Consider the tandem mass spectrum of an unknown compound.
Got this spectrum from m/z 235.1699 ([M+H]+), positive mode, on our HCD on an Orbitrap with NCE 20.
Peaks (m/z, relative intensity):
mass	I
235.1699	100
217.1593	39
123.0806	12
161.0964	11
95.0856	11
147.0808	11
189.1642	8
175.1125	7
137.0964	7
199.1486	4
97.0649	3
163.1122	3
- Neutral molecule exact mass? 234.1620
- What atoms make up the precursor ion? C15H23O2+
- For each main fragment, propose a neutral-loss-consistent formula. 217.1593 C15H21O+; 161.0964 C11H13O+; 147.0808 C10H11O+; 123.0806 C8H11O+; 95.0856 C7H11+
- Suggest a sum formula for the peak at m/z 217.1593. C15H21O+
- In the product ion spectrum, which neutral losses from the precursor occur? H2O (water) to 217.1593
- What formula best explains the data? C15H22O2
- Sum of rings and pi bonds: 5
- How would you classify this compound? Sesquiterpenoids
- Detected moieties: carboxylic acid
- What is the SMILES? CC1CCC2C(C(=O)O)=CC3CC(C)(C)CC132
- Library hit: (1s,3as,5ar,8as)-1,7,7-Trimethyl-1,2,3,3a,5a,6,7,8-Octahydrocyclopenta[c]pentalene-4-Carboxylic Acid
